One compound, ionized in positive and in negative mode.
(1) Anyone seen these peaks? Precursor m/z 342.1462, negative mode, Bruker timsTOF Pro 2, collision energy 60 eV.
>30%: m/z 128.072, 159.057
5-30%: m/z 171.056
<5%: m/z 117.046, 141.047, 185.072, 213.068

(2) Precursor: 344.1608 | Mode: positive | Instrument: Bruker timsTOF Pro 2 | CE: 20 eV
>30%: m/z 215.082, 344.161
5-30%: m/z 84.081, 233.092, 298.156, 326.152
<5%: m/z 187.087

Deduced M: 343.1535 from 342.1462 as [M-H]-; 343.1535 from 344.1608 as [M+H]+.
1. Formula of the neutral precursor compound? C18H21N3O4
2. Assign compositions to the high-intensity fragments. from the [M-H]- precursor, 185.072 C11H9N2O-, 171.056 C10H7N2O-, 159.057 C9H7N2O-, 128.072 C6H10NO2-
3. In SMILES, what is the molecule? O=C(CCCc1nc2ccccc2c(=O)[nH]1)NC1(C(=O)O)CCCC1
4. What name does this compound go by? 1-[4-(4-oxo-3,4-dihydroquinazolin-2-yl)butanamido]cyclopentane-1-carboxylic acid
